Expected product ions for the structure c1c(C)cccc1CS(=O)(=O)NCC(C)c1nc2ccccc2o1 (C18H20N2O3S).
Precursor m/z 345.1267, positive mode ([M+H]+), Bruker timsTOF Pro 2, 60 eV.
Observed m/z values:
+++ [over 30%] | 105.070 [C8H9+]
++ [5 to 30%] | 77.039 [C6H5+],79.055 [C6H7+],103.055 [C8H7+],148.076 [C9H10NO+]
+ [up to 5%] | 133.053 [C8H7NO+]
CCS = 180.2
